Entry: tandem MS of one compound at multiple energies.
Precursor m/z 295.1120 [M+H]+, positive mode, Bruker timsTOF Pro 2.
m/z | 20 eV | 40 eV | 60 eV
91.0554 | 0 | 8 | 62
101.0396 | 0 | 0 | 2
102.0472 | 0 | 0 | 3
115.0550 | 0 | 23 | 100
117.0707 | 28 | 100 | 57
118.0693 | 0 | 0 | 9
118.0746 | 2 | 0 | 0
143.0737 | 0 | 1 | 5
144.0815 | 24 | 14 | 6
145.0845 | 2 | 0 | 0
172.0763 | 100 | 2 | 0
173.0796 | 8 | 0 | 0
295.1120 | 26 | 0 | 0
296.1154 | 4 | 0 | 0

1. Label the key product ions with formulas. 172.0763 C11H10NO+, 144.0815 C10H10N+, 91.0554 C7H7+
2. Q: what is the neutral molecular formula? C14H18N2O3S
3. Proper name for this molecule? N-{[2-(4-methylphenyl)-1,3-oxazol-4-yl]methyl}propane-1-sulfonamide
4. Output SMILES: CCCS(=O)(=O)NCc1coc(-c2ccc(C)cc2)n1
